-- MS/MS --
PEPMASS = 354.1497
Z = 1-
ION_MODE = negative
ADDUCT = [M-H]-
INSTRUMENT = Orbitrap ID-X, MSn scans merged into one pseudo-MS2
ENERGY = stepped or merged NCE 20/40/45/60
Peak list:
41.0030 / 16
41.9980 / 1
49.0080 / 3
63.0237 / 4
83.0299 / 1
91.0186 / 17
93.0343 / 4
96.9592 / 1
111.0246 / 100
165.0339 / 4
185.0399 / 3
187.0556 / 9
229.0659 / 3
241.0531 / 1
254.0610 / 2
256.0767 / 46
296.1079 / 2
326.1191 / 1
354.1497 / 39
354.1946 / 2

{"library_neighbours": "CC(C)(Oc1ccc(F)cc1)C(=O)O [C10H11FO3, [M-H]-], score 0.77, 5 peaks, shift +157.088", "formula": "C21H22FNO3", "smiles": "O=C(NC1CCC12CCOCC2)c1cccc(Oc2ccc(F)cc2)c1"}
